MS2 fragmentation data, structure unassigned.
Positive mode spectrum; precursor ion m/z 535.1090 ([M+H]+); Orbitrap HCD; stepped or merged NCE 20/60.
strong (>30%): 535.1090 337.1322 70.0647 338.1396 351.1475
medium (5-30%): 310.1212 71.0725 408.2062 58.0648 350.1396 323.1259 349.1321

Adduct [M+H]+ -> M = 535.1090 - 1.0073 = 534.1017 Da
Elemental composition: C25H23IN6, -2.2 ppm, RDBE 17.
Assigned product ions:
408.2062 C25H24N6+, loss of an iodine radical (I)
351.1475 C22H17N5+, loss of C3H7IN
350.1396 C22H16N5+, loss of C3H8IN
338.1396 C21H16N5+, loss of C4H8IN
337.1322 C21H15N5+, loss of C4H9IN
310.1212 C20H14N4+, loss of C5H10IN2
71.0725 C4H9N+, loss of C21H15IN5
70.0647 C4H8N+, loss of C21H16IN5
58.0648 C3H8N+, loss of C22H16IN5
Possible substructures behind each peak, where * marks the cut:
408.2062 *c1ccccc1-c1nc2ccc(-c3nc4ccc(N5CCN(C)CC5)cc4[nH]3)cc2[nH]1
310.1212 *c1ccc2nc(-c3ccc4nc(-c5ccccc5*)[nH]c4c3)[nH]c2c1
Output: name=ortho-iodoHoechst 33258; formula=C25H23IN6; smiles=CN1CCN(c2ccc3nc(-c4ccc5nc(-c6ccccc6I)[nH]c5c4)[nH]c3c2)CC1
